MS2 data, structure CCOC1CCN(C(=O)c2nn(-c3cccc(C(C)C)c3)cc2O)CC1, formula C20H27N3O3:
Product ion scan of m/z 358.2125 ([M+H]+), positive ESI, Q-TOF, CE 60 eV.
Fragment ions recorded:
s (>30%):
229.0977 [C13H13N2O2+]
m (5-30%):
77.0388 [C6H5+], 84.0811 [C5H10N+], 91.0549 [C7H7+], 104.0503, 104.0631 [C8H8+], 119.0864 [C9H11+], 130.0658, 131.0723, 132.0450, 146.0973, 159.0615, 214.0737 [C12H10N2O2+]
w (<5%):
103.0548 [C8H7+], 117.0710 [C9H9+], 131.0496, 160.0398, 185.0714 [C11H9N2O+], 187.0503 [C10H7N2O2+], 213.0661 [C12H9N2O2+]
